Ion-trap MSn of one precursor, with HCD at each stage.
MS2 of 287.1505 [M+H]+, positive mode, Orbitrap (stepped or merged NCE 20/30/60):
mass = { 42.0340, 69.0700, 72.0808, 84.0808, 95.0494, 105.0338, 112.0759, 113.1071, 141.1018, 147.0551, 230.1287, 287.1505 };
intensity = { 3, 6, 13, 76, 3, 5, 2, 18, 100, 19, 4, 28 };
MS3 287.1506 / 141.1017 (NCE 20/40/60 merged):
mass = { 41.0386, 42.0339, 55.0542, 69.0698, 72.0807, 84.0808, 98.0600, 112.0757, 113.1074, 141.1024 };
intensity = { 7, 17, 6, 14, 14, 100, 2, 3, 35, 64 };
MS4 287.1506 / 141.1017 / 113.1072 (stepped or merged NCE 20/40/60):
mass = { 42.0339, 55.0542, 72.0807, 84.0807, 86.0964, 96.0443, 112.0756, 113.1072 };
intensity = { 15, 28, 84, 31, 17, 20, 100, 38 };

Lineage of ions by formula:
C15H19N4O2+, minus C8H6N2O gives C7H13N2O+, minus CO gives C6H13N2+
Formula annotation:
C15H18N4O2
What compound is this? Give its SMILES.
CC1(C)CNC(=O)C1NCc1nnc(-c2ccccc2)o1
Best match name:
4,4-dimethyl-3-{[(5-phenyl-1,3,4-oxadiazol-2-yl)methyl]amino}pyrrolidin-2-one
